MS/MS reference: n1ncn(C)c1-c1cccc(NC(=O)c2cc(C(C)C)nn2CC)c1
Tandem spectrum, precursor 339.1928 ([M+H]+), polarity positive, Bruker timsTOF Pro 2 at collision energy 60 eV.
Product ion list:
| 90.035 | 132 | = C6H4N+
| 94.053 | 47 | = C5H6N2+
| 118.029 | 97 | = C7H4NO+
| 122.048 | 123 |
| 137.072 | 609 | = C7H9N2O+
| 145.040 | 60 | = C8H5N2O+
| 158.072 | 58 | = C9H8N3+
| 159.056 | 95 |
| 160.051 | 202 |
| 174.067 | 56 |
| 175.099 | 300 | = C9H11N4+
| 201.078 | 1000 | = C10H9N4O+
